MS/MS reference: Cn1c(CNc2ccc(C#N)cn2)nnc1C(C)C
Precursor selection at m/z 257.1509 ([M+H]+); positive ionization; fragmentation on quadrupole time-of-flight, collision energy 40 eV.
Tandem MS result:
[82.0651, 6]
[84.0557, 6]
[84.0808, 49]
[85.0759, 2]
[94.0655, 22]
[95.0732, 18]
[103.0296, 22]
[105.0446, 11]
[108.0808, 11]
[109.0635, 3]
[110.0715, 25]
[110.0971, 5]
[111.0791, 49]
[122.0716, 4]
[123.0790, 4]
[124.0871, 8]
[126.1032, 100]
[132.0559, 77]
[138.1035, 71]
